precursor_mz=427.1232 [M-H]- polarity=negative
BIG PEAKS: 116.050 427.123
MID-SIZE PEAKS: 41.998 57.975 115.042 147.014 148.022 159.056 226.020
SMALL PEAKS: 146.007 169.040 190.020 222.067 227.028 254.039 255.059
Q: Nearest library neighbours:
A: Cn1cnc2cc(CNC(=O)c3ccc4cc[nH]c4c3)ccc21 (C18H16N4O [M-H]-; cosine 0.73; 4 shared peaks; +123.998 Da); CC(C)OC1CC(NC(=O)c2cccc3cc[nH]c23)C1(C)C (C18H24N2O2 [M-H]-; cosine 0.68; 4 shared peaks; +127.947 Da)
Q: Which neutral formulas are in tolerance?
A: C11H27F2N4O7PS (-0.3 ppm), C24H20N4O2S (-0.5 ppm), C18H26Cl2N6S (-2.8 ppm), C13H28ClF2N2O7P (+3.3 ppm); 119 CHNOPSFCl formulas within 5 ppm
Q: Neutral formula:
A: C24H20N4O2S
Q: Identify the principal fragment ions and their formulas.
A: 227.028 C12H7N2OS-; 226.020 C12H6N2OS-; 159.056 C9H7N2O-; 148.022 C8H6NS-; 147.014 C8H5NS-; 116.050 C8H6N-; 115.042 C8H5N-; 41.998 CNO-
Q: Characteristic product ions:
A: 41.998 = cyanate
Q: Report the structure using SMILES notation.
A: CCN1C(=O)c2cccnc2Sc2cc(CNC(=O)c3cccc4[nH]ccc34)ccc21
Q: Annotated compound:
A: N-[(6-ETHYL-5-OXO-5,6-DIHYDROPYRIDO[2,3-B][1,5]BENZOTHIAZEPIN-9-YL)METHYL]-1H-INDOLE-4-CARBOXAMIDE
Q: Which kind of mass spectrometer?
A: Orbitrap ID-X
Q: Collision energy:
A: stepped or merged NCE 20/60
